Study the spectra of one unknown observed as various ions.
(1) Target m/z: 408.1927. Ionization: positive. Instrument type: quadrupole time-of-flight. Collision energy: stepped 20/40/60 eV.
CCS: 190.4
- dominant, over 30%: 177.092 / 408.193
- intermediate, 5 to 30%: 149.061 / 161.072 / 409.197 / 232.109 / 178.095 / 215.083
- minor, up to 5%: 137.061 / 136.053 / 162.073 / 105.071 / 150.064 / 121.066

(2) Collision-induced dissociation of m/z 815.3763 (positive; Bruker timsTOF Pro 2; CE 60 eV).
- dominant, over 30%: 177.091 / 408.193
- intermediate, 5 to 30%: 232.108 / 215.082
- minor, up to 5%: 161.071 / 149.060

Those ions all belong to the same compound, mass 407.1854 from 408.1927 as [M+H]+, 407.1845 from 815.3763 as [2M+H]+.
1. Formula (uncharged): C23H25N3O4
2. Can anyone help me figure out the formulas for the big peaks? from the [2M+H]+ precursor, 408.193 C23H26N3O4+, 232.108 C12H14N3O2+, 215.082 C12H11N2O2+, 177.091 C11H13O2+
3. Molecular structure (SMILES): Cc1cccc2c(=O)n(CCC(=O)NC(C)(C)c3ccc4c(c3)OCCO4)cnc12
4. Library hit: N-[2-(2,3-dihydro-1,4-benzodioxin-6-yl)propan-2-yl]-3-(8-methyl-4-oxo-3,4-dihydroquinazolin-3-yl)propanamide
